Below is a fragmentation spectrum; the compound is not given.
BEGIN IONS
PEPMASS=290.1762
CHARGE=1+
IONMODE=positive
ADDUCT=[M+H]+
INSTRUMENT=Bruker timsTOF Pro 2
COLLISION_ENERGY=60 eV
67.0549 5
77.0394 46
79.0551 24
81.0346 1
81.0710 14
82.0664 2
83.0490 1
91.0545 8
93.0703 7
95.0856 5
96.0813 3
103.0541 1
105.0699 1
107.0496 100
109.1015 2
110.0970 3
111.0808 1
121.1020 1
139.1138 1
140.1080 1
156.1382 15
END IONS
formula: C17H23NO3
smiles: O=C(Cc1cccc(O)c1)N1CCC2(CCOCC2)CC1
